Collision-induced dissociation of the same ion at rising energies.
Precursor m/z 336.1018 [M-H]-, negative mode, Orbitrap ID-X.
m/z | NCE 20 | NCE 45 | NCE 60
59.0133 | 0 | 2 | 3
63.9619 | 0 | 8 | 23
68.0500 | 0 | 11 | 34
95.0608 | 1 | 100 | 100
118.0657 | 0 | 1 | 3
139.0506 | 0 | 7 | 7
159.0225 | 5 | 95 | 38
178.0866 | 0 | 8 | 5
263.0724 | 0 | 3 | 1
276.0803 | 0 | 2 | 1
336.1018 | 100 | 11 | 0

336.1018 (C15H18N3O4S-) rules the low-energy spectrum, and 95.0608 (C5H7N2-) rules the high-energy one.
Q: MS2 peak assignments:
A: 159.0225 C5H7N2O2S-; 95.0608 C5H7N2-; 63.9619 O2S-
Q: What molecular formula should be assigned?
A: C15H19N3O4S
Q: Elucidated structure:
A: Cc1cnn(C)c1S(=O)(=O)Nc1ccc(CCCC(=O)O)cc1
